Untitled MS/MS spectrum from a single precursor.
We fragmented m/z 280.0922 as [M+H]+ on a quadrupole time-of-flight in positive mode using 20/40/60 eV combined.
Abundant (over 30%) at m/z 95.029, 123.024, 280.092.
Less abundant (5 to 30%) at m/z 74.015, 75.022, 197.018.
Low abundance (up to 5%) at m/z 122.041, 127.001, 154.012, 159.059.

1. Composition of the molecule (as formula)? C13H14FN3OS
2. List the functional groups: amide; benzene ring; aryl fluoride
3. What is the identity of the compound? N-(3-tert-butyl-1,2,4-thiadiazol-5-yl)-3-fluorobenzamide
4. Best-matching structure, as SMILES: CC(C)(C)c1nsc(NC(=O)c2cccc(F)c2)n1
